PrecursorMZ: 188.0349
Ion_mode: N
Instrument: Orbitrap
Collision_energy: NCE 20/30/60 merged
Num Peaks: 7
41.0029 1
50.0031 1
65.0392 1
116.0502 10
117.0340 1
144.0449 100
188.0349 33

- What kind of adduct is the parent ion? [M-H]-
- Formulas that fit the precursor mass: C8H9F2NS (-1.1 ppm), C10H7NO3 (-2.2 ppm), C5H8ClN5O (+2.3 ppm), C5H7F4NO2 (+4.7 ppm)
- Empirical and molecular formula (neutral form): C10H7NO3
- Neutral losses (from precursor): CO2 (carbon dioxide) to 144.0449
- Degrees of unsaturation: 8
- SMILES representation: O=C(O)c1ccc2cccnc2c1O
